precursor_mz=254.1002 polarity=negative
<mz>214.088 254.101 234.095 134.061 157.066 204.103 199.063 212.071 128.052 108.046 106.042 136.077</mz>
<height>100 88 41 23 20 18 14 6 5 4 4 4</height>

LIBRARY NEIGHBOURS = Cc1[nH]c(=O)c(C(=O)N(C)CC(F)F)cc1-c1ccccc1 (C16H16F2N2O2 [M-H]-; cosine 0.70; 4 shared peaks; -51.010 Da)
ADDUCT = [M-H]-
NEUTRAL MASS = 255.1071
CANDIDATE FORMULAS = C13H15F2NO2 (+1.5 ppm), C8H13N7O3 (-2.0 ppm), C7H18ClN5O3 (-9.2 ppm); 15 CHNOPSFCl formulas within 10 ppm
FORMULA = C13H15F2NO2
FRAGMENTS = 234.095 C13H13FNO2-; 214.088 C13H12NO2-; 204.103 C12H14NO2-; 199.063 C12H9NO2-; 134.061 C8H8NO-
RDBE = 6
SMILES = CC1C(C(=O)N(C)Cc2cccc(O)c2)C1(F)F
NAME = rac-(1R,3S)-2,2-difluoro-N-[(3-hydroxyphenyl)methyl]-N,3-dimethylcyclopropane-1-carboxamide
INSTRUMENT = Bruker timsTOF Pro 2
COLLISION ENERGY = 20 eV
CCS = 159.7
